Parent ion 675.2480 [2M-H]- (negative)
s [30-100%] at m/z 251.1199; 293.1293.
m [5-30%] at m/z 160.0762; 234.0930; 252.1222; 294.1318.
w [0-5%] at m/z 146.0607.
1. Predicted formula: C19H18N2O4
2. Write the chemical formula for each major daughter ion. 293.1293 C18H17N2O2-, 251.1199 C16H15N2O-, 234.0930 C16H12NO-, 160.0762 C10H10NO-
3. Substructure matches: carboxylic acid, amide, benzene ring
4. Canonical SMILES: CC(=O)N1c2ccccc2CC1C(=O)NC(C(=O)O)c1ccccc1
5. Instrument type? Bruker timsTOF Pro 2
6. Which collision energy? 40 eV
7. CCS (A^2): 251.8
